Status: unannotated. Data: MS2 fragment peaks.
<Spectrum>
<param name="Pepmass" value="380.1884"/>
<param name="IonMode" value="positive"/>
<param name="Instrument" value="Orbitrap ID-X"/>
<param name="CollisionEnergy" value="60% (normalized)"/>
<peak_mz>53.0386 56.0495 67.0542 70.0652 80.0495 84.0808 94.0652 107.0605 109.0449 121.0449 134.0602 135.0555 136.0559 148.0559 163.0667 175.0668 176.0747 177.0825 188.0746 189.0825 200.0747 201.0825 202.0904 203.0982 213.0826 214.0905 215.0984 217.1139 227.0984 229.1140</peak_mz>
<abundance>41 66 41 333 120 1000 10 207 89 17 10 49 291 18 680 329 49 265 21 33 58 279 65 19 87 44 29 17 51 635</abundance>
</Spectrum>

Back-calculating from [M+H]+, 380.1884 - 1.0073 yields a neutral mass of 379.1811 Da.
33 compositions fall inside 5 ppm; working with C21H22FN5O (+0.8 ppm; RDBE 13).
Fragment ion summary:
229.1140 C14H14FN2+, loss of C7H9N3O
201.0825 C12H10FN2+, loss of C9H13N3O
177.0825 C10H10FN2+, loss of C11H13N3O
175.0668 C10H8FN2+, loss of C11H15N3O
163.0667 C9H8FN2+, loss of C12H15N3O
84.0808 C5H10N+, loss of C16H13FN4O; tetrahydropyridinium (piperidine type)
70.0652 C4H8N+, loss of C17H15FN4O
Possible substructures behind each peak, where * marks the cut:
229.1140 *CCCCC(*)c1ncc(-c2cccc(F)c2)[nH]1
201.0825 *CCC(*)c1ncc(-c2cccc(F)c2)[nH]1
177.0825 *C(*)c1ncc(-c2cccc(F)c2)[nH]1
175.0668 *C(*)c1ncc(-c2cccc(F)c2)[nH]1
The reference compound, O=C(CCc1cncnc1)N1CCCCC1c1ncc(-c2cccc(F)c2)[nH]1, has the formula C21H22FN5O.
Isomers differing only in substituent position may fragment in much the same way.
